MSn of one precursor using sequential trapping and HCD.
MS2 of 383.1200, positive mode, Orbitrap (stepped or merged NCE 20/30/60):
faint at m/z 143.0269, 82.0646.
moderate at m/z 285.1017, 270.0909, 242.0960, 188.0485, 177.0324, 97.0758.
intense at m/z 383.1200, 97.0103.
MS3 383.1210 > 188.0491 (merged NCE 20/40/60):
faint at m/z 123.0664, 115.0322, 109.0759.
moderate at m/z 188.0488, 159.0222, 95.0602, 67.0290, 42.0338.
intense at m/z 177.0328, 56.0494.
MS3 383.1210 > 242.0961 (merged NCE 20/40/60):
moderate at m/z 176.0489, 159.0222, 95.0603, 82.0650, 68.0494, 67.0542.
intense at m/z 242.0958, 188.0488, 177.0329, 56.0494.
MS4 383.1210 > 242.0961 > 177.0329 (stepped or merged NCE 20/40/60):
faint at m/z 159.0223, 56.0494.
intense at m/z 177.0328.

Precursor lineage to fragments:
C16H23N4O3S2+ -(C10H13NOS)-> C6H10N3O2S+
C16H23N4O3S2+ -(C6H7NOS)-> C10H16N3O2S+
Which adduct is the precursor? [M+H]+
Molecular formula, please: C16H22N4O3S2
Name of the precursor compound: 1-[(1-ETHYL-1H-IMIDAZOL-4-YL)SULFONYL]-N-[(THIOPHEN-2-YL)METHYL]PIPERIDINE-4-CARBOXAMIDE
Please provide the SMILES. CCn1cnc(S(=O)(=O)N2CCC(C(=O)NCc3cccs3)CC2)c1
